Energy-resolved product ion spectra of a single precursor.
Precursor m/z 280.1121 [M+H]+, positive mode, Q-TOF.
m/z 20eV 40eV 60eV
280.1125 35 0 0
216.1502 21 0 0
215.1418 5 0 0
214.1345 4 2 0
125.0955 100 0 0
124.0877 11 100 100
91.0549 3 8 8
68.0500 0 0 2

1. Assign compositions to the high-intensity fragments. 124.0877 C6H10N3+
2. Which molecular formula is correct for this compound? C13H17N3O2S
3. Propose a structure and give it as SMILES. CCc1nnc(CS(=O)(=O)Cc2ccccc2)n1C
